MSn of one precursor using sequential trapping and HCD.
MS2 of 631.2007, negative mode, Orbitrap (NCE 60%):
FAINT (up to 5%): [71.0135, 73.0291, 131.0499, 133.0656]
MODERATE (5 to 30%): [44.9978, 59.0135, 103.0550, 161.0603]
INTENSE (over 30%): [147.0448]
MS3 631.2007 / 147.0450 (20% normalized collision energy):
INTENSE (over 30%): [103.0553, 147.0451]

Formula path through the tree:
C31H35O14-, minus C22H28O12 gives C9H7O2-
1. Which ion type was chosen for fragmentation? [M+HCOO]-
2. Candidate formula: C30H34O12
3. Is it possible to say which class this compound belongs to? Cinnamic acid esters
4. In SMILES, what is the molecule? c1cccc(C=CC(=O)OC2C(O)C(C)OC(OCC3OC(OC(=O)C=Cc4ccccc4)C(O)C(O)C3O)C2O)c1
